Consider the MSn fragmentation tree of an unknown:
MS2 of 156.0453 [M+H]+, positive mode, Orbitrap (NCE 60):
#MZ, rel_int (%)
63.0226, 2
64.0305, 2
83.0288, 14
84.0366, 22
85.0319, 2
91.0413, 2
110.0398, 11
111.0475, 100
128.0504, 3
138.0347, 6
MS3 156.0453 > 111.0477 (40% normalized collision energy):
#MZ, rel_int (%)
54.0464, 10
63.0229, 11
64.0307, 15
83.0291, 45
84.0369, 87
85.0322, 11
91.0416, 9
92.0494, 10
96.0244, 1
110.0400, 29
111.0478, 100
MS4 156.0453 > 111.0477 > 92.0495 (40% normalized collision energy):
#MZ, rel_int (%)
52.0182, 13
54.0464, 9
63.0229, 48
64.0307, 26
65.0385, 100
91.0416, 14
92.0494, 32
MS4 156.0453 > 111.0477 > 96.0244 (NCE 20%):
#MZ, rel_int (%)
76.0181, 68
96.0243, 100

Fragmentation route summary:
C7H7FNO2+ -(CHO2)-> C6H6FN+ -(F)-> C6H6N+
C7H7FNO2+ -(CHO2)-> C6H6FN+ -(CH3)-> C5H3FN+
{"formula": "C7H6FNO2", "smiles": "O=C(O)Cc1cncc(F)c1"}
